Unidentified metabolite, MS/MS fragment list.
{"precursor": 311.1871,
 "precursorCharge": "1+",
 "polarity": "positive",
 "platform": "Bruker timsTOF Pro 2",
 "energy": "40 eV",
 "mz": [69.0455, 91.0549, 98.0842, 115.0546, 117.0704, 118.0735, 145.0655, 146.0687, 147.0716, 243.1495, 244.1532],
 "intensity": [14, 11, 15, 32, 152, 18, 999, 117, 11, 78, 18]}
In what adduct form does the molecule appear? [M+H]+. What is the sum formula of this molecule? C18H22N4O. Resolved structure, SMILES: CN1CCN(C(=O)c2cccc3c2CCC3)CC1c1ncc[nH]1.
